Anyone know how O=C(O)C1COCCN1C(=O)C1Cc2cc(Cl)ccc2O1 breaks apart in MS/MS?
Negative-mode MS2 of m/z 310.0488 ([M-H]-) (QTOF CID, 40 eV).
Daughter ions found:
- S, >30%: 153.0111
- M, 5-30%: 150.9958, 197.0006
- W, <5%: 170.0455
Ion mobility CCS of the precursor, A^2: 179.5
